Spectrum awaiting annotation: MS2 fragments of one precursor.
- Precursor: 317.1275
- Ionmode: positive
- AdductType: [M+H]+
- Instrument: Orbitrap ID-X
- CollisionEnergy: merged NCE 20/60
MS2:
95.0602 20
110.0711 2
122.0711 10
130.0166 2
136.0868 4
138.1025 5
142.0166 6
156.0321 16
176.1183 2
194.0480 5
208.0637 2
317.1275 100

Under [M+H]+, neutral M equals 317.1275 - 1.0073 = 316.1202 Da.
Neutral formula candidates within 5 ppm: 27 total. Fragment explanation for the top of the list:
C15H17ClN6 -0.3 ppm, 100%
C12H20N4O4S -1.0 ppm, 100%
C10H14F2N8O2 -1.8 ppm, 67%
C11H18FN6O2P -3.4 ppm, 100%
C12H18ClFN6O -3.9 ppm, 100%
Tied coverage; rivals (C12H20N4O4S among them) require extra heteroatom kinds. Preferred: C15H17ClN6, -0.3 ppm, RDBE 10.
MS2 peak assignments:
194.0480 C9H9ClN3+, loss of C6H9N3
156.0321 C6H7ClN3+, loss of C9H11N3
142.0166 C5H5ClN3+, loss of C10H13N3
138.1025 C7H12N3+, loss of C8H6ClN3
136.0868 C7H10N3+, loss of C8H8ClN3
122.0711 C6H8N3+, loss of C9H10ClN3
95.0602 C5H7N2+, loss of C10H11ClN4
Substructures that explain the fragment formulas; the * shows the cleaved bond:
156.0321 *CN(C*)c1ncc(Cl)cn1
138.1025 *CN(C*)c1ccc(C)nn1
136.0868 *CN(C*)c1ccc(C)nn1
95.0602 *c1ccc(C)nn1
This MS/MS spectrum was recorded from Cc1ccc(N2CC3CN(c4ncc(Cl)cn4)CC3C2)nn1, which has the formula C15H17ClN6.
